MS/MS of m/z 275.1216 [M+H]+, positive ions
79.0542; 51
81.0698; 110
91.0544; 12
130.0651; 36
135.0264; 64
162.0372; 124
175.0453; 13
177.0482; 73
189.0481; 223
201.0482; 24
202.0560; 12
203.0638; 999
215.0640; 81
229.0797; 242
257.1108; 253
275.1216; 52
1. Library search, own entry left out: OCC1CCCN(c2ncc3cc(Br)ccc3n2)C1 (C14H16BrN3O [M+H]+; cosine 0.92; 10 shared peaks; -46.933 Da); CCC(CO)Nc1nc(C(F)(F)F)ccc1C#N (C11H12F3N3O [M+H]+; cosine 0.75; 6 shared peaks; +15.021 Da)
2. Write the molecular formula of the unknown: C15H18N2OS
3. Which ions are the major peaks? 257.1108 C15H17N2S+; 229.0797 C13H13N2S+; 215.0640 C12H11N2S+; 203.0638 C11H11N2S+; 189.0481 C10H9N2S+; 177.0482 C9H9N2S+; 162.0372 C9H8NS+; 81.0698 C6H9+
4. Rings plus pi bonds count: 8
5. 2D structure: OC1CCCN(c2ncc(-c3ccccc3)s2)CC1
6. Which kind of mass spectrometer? Orbitrap ID-X
7. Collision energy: 45% (normalized)
